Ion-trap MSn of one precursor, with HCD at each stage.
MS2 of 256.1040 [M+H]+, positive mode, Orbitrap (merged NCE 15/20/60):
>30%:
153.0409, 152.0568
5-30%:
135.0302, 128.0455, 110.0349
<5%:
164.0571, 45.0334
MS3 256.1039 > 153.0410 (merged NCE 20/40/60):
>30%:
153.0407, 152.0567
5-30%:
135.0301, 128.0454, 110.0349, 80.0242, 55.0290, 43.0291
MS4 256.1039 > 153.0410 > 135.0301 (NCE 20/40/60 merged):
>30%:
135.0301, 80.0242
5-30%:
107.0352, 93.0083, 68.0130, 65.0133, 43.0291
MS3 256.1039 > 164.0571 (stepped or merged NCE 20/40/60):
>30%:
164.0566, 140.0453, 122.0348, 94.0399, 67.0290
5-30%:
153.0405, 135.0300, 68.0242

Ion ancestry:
C9H14N5O4+ -(C3H8O3)-> C6H6N5O+
Formula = C9H13N5O4
Smiles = Nc1nc(=O)c2ncn(COC(CO)CO)c2[nH]1
Name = Ganciclovir
Reported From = Homo sapiens, Acremonium persicinum
